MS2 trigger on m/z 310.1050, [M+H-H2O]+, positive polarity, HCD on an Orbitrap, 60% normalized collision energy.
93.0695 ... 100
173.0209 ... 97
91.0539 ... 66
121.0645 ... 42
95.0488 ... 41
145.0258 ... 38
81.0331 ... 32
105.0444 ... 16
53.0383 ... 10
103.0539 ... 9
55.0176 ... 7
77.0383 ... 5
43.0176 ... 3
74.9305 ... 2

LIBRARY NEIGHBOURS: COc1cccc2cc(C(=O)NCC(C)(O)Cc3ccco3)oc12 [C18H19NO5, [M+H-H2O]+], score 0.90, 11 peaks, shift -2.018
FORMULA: C16H16F3NO3
PRECURSOR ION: C16H15F3NO2+
FRAGMENTS: 173.0209 C8H4F3O+; 121.0645 C8H9O+; 95.0488 C6H7O+; 93.0695 C7H9+; 91.0539 C7H7+
DIAGNOSTIC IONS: 77.0383 = phenyl
SMILES: CC(O)(CNC(=O)c1ccccc1C(F)(F)F)Cc1ccco1
